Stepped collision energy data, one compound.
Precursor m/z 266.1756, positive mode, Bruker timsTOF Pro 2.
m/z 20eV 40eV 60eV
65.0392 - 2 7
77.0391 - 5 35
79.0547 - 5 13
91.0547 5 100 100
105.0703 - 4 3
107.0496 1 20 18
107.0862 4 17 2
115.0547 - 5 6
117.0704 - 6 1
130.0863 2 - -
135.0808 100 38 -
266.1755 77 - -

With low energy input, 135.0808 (C9H11O+) is the prominent product ion; with high energy input, 91.0547 (C7H7+) is.
{"adduct": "[M+H]+", "fragments": "135.0808 C9H11O+; 107.0862 C8H11+; 107.0496 C7H7O+; 91.0547 C7H7+; 79.0547 C6H7+; 77.0391 C6H5+", "formula": "C15H23NO3", "name": "{1-[(2-ethoxyphenyl)methyl]-3-(hydroxymethyl)pyrrolidin-3-yl}methanol", "smiles": "CCOc1ccccc1CN1CCC(CO)(CO)C1"}
